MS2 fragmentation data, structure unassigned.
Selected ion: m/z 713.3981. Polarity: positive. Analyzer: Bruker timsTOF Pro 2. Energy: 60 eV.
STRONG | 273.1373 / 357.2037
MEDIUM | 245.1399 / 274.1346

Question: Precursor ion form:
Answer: [2M+H]+
Question: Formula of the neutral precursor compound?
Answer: C18H24N6O2
Question: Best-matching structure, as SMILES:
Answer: CCCc1noc(CCCC(=O)Nc2ccc3nnc(C(C)C)n3c2)n1
